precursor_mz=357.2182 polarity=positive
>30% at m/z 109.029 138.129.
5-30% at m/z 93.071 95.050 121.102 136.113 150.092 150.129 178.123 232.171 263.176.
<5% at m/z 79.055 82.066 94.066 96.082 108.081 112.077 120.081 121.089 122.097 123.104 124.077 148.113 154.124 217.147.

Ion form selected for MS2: [M+H]+
Monoisotopic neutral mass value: 356.2100
What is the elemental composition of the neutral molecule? C21H28N2O3
What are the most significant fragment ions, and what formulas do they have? 178.123 C11H16NO+, 138.129 C9H16N+, 109.029 C6H5O2+
Structure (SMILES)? Cc1cc(C(=O)NC2C3CCCN(C(=O)C4CC45CC5)C3C2(C)C)co1
Instrument: Bruker timsTOF Pro 2
CE: 40 eV
Collision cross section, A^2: 193.8
